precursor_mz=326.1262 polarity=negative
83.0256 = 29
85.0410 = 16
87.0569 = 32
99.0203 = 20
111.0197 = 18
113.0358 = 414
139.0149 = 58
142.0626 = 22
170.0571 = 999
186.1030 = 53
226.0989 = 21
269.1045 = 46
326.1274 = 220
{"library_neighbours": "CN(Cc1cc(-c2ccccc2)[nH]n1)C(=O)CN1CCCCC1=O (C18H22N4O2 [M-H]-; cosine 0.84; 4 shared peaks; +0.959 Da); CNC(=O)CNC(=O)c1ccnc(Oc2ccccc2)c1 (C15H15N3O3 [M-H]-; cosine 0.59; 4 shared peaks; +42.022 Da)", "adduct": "[M-H]-", "neutral_mass": "327.1331", "candidate_formulas": "C16H17N5O3 (+1.0 ppm), C13H18FN5O4 (-2.5 ppm), C15H22ClN3O3 (-4.6 ppm), C13H27Cl2N3S (+9.8 ppm); 41 CHNOPSFCl formulas within 10 ppm", "formula": "C16H17N5O3", "fragments": "269.1045 C14H13N4O2-; 186.1030 C11H12N3-; 170.0571 C6H8N3O3-; 139.0149 C5H3N2O3-; 113.0358 C4H5N2O2-", "smiles": "CN(Cc1cc(-c2ccccc2)[nH]n1)C(=O)CN1C(=O)CNC1=O", "instrument": "Bruker timsTOF Pro 2", "collision_energy": "20/40/60 eV combined", "ccs": "177.9"}
